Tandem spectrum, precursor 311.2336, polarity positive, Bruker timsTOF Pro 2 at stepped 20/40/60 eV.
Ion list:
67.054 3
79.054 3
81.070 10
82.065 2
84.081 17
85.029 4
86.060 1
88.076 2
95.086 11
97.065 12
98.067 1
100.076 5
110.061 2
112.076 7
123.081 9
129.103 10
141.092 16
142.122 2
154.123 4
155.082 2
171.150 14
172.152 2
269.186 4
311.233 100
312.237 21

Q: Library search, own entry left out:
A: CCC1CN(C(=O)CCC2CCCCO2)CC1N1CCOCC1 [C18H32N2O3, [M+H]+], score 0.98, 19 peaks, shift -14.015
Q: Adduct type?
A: [M+H]+
Q: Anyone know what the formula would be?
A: C17H30N2O3
Q: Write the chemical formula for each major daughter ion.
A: 171.150 C9H19N2O+, 141.092 C8H13O2+, 129.103 C6H13N2O+, 123.081 C8H11O+, 97.065 C6H9O+, 95.086 C7H11+, 84.081 C5H10N+, 81.070 C6H9+
Q: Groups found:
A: amide, tertiary amine, morpholine, pyrrolidine
Q: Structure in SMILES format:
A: CC1CN(C(=O)CCC2CCCCO2)CC1N1CCOCC1
